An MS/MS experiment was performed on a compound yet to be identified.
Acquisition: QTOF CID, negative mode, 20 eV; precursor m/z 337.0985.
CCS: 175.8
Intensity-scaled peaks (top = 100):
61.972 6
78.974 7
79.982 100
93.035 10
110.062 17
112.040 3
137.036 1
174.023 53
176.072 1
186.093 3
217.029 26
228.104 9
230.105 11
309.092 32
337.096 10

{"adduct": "[M-H]-", "neutral_losses": "N2 (nitrogen) to 309.092", "formula": "C14H18N4O4S", "smiles": "C#CCCC1(CCNC(=O)c2c(C)oc(C)c2S(N)(=O)=O)N=N1"}
